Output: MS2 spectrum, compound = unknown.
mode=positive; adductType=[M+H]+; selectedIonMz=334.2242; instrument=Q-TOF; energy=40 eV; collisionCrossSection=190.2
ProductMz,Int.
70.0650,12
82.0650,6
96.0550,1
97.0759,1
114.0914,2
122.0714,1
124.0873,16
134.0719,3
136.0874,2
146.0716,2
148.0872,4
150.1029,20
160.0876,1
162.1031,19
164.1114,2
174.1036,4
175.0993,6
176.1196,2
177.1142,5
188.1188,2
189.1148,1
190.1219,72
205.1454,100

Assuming [M+H]+, subtracting the adduct gives 334.2242 - 1.0073 = 333.2169 Da for the neutral.
Candidates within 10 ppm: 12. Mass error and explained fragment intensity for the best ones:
C17H27N5O2 +1.3 ppm, 99%
C14H28FN5O3 -2.1 ppm, 63%
C15H32N3O3P -3.6 ppm, 55%
C16H32ClN3O2 -4.1 ppm, 49%
Top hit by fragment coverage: C17H27N5O2 [+1.3 ppm, RDBE 7]
Proposed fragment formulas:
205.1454 C11H17N4+, loss of C6H11NO2
175.0993 C9H11N4+, loss of C8H17NO2
162.1031 C9H12N3+, loss of C8H16N2O2
150.1029 C8H12N3+, loss of C9H16N2O2
124.0873 C6H10N3+, loss of C11H18N2O2
82.0650 C5H8N+, loss of C12H20N4O2
70.0650 C4H8N+, loss of C13H20N4O2
Bond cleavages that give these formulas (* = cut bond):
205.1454 *CN1CCN(c2cc(C3CC3)n[nH]2)CC1
124.0873 *N(*)c1cc(C2CC2)n[nH]1
Assigned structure CC1CN(C(=O)CN2CCN(c3cc(C4CC4)n[nH]3)CC2)CCO1; molecular formula C17H27N5O2.
Why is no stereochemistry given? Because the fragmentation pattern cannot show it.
